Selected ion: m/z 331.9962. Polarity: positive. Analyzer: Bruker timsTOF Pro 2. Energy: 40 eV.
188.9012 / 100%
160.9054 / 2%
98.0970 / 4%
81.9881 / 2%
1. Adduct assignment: [M+H]+
2. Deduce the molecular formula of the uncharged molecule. C12H14BrNO3S
3. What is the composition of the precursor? C12H15BrNO3S+
4. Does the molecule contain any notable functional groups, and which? carboxylic acid, amide, piperidine, thiophene, aryl bromide
5. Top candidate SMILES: c1(C(=O)N2CCCC(C)C2C(=O)O)sccc1Br
6. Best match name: 1-(3-bromothiophene-2-carbonyl)-3-methylpiperidine-2-carboxylic acid
